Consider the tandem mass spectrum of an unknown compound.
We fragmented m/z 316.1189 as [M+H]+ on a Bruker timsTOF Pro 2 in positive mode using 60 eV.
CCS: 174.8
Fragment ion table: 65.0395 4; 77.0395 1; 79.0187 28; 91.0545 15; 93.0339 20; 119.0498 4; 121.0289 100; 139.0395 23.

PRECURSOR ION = C17H18NO5+
FRAGMENTS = 139.0395 C7H7O3+; 121.0289 C7H5O2+; 79.0187 C5H3O+
FORMULA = C17H17NO5
GROUPS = carboxylic acid, amide, benzene ring, furan
SMILES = Cc1oc(CN(C)C(=O)C2COc3ccccc32)cc1C(=O)O
